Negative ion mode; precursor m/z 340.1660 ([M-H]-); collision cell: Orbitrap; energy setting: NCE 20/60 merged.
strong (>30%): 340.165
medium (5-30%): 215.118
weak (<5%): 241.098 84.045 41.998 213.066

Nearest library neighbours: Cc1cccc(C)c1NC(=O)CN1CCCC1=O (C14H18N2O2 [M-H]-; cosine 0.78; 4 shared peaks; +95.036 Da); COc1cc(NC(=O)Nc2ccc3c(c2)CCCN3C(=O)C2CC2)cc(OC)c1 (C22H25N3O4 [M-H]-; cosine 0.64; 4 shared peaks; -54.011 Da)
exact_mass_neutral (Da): 341.1739
Formula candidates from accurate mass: C14H23F4N3O2 (+1.9 ppm), C19H23N3O3 (-1.9 ppm), C12H28FN5OS2 (+3.9 ppm); 21 CHNOPSFCl formulas within 5 ppm
Composition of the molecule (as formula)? C19H23N3O3
Product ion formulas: 215.118 C13H15N2O-
Annotated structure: Cc1oc2nc3c(c(NC(=O)CN4CCCC4=O)c2c1C)CCCC3
So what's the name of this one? Coluracetam
